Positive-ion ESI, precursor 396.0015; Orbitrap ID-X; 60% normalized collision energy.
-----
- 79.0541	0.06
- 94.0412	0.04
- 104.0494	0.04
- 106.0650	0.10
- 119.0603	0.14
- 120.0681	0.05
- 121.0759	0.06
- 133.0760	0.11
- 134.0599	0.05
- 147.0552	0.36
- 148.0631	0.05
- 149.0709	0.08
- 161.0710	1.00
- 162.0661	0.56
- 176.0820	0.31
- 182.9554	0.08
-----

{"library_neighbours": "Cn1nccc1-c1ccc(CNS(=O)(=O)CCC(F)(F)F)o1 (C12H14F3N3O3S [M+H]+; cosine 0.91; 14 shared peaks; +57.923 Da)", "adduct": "[M+H]+", "neutral_mass": "394.9939", "formula": "C15H14BrN3O3S", "fragments": "162.0661 C8H8N3O+, 161.0710 C9H9N2O+, 147.0552 C8H7N2O+", "smiles": "Cn1nccc1-c1ccc(CNS(=O)(=O)c2ccccc2Br)o1"}
